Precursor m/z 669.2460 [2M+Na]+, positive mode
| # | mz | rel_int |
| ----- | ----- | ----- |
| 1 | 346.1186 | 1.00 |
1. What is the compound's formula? C17H22ClNO3
2. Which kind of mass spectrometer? Bruker timsTOF Pro 2
3. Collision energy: 20/40/60 eV combined
4. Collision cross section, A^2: 247.9
